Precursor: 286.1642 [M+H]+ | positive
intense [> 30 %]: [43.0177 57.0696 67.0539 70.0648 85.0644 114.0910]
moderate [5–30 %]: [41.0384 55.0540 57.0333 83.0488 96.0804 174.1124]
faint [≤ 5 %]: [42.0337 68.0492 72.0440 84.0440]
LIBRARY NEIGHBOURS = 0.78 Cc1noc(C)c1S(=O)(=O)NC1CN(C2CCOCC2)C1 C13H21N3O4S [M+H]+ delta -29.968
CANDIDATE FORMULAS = C9H24ClN5O3 (+0.5 ppm), C14H23NO5 (-2.5 ppm), C10H19F4N5 (-2.6 ppm); 6 CHNOPSFCl formulas within 5 ppm
FORMULA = C14H23NO5
PRECURSOR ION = C14H24NO5+
SMILES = O=C(O)CCN(CC1CCCO1)C(=O)C1CCCOC1
INSTRUMENT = Orbitrap ID-X
COLLISION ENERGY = NCE 60
